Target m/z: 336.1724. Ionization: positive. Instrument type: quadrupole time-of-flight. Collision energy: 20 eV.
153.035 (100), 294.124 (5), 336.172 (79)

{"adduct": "[M+H]+", "formula": "C17H22FN3O3", "fragments": "294.124 C14H17FN3O3+, 153.035 C8H6FO2+", "neutral_losses": "C3H6 (propene) to 294.124", "smiles": "COc1ccc(F)cc1C(=O)N1CCC2C(C1)NC(=O)N2C(C)C"}
